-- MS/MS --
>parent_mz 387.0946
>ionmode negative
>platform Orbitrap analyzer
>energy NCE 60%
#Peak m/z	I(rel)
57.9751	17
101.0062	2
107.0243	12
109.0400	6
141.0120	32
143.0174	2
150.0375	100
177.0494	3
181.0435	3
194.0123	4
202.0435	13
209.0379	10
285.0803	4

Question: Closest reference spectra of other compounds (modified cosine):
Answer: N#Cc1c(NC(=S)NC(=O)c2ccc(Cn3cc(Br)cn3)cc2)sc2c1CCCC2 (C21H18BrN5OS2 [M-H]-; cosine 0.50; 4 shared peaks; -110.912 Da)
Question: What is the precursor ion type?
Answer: [M-H]-
Question: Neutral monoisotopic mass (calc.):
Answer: 388.1028
Question: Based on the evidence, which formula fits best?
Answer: C18H20N4O2S2
Question: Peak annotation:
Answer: 209.0379 C9H9N2O2S-; 150.0375 C8H8NS-; 141.0120 C5H5N2OS-; 109.0400 C5H5N2O-; 107.0243 C5H3N2O-
Question: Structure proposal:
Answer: CCC(Sc1nc(=O)cc(C)[nH]1)C(=O)Nc1sc2c(c1C#N)CCCC2
